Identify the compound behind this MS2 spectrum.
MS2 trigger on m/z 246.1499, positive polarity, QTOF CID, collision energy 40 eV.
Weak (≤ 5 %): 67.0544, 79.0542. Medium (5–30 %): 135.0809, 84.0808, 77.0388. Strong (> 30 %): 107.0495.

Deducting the [M+H-H2O]+ adduct from the precursor gives 246.1499 + 17.0033 = 263.1532 Da.
Got 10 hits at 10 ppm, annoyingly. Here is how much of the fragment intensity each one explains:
C8H21N7OS +1.4 ppm, 100%
C15H21NO3 +4.0 ppm, 100%
C9H22N5O2P +7.9 ppm, 100%
Candidate C15H21NO3 preferred (+4.0 ppm, RDBE 6); candidates such as C8H21N7OS achieve the same coverage only with more heteroatom kinds.
Candidate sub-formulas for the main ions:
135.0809 C9H11O+, loss of C6H9NO
107.0495 C7H7O+, loss of C8H13NO; hydroxybenzyl
84.0808 C5H10N+, loss of C10H10O2
77.0388 C6H5+, loss of C9H15NO2; phenyl
67.0544 C5H7+, loss of C10H13NO2
The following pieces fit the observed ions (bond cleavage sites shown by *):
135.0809 *Cc1ccc(OCC)cc1
84.0808 *NCC1(*)CCC1
77.0388 *c1ccc(*)cc1
67.0544 *CC1(*)CCC1
The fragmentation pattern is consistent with c1cc(OCC)ccc1CC(=O)NCC1(O)CCC1, formula C15H21NO3.
Similar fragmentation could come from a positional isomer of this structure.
